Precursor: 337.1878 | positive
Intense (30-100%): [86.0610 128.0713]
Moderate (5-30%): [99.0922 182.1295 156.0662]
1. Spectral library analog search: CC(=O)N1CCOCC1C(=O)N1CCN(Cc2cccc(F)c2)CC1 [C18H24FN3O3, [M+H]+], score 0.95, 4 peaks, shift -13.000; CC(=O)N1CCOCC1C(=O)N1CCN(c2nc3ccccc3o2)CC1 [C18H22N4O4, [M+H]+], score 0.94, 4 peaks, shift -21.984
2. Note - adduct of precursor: [M+H]+
3. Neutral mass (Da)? 336.1798
4. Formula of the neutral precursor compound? C16H24N4O4
5. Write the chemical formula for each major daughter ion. 128.0713 C6H10NO2+, 99.0922 C5H11N2+, 86.0610 C4H8NO+
6. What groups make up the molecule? amide, tertiary amine, piperazine, morpholine
7. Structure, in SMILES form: CC(=O)N1CCOCC1C(=O)N1CCN(Cc2cc(C)on2)CC1
8. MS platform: Bruker timsTOF Pro 2
9. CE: 40 eV
10. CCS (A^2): 176.6
